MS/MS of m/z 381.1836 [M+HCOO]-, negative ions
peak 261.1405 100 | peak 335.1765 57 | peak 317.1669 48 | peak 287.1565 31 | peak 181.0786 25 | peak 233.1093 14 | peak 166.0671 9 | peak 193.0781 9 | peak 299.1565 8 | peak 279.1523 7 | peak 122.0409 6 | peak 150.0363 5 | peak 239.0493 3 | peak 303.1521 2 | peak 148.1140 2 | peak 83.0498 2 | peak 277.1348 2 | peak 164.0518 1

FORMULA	C18H25FN2O3
RDBE	7
NAME	N-[(4-fluorophenyl)methyl]-2-[2-(4-hydroxyoxan-3-yl)pyrrolidin-1-yl]acetamide
SMILES	O=C(CN1CCCC1C1COCCC1O)NCc1ccc(F)cc1
INSTRUMENT	Bruker timsTOF Pro 2
COLLISION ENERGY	40 eV
CCS	186.6
